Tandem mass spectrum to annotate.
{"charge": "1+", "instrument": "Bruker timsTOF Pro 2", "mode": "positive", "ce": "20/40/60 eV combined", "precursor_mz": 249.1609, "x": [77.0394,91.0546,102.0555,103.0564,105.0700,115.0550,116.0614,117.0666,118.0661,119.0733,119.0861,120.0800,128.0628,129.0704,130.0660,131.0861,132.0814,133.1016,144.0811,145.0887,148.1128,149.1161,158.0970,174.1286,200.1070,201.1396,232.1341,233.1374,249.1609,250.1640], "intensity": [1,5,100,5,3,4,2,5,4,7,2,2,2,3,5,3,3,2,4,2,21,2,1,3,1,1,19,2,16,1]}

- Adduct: [M+H]+
- Give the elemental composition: C14H20N2O2
- Which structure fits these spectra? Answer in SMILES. CCc1ccc(C2CN(C(=O)CO)CCN2)cc1
